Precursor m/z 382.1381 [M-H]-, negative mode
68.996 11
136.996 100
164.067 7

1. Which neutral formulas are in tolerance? C18H20F3N3O3 (-0.8 ppm), C16H28ClFNO4P (+6.6 ppm), C19H18F5N3 (+8.6 ppm); 102 CHNOPSFCl formulas within 10 ppm
2. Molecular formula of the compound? C18H20F3N3O3
3. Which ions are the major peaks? 136.996 C3F3N2O-, 68.996 CF3-
4. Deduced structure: C1CC(CC)(CNC(=O)c2cccc(-c3noc(C(F)(F)F)n3)c2)CCO1
5. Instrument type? Bruker timsTOF Pro 2
6. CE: 60 eV
7. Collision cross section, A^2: 202.9
